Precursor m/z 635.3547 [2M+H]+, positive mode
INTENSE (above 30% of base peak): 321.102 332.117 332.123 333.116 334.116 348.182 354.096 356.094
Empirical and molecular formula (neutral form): C17H23N3O3
Which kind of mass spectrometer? Bruker timsTOF Pro 2
Which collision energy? 20 eV
Collision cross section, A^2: 238.5
